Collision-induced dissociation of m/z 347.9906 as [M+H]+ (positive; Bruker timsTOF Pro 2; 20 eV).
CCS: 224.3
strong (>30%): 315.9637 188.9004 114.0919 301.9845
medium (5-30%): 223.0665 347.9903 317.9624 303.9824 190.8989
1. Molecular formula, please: C12H14BrNO4S
2. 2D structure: C(=O)(c1sccc1Br)N1CCCC1(COC)C(=O)O
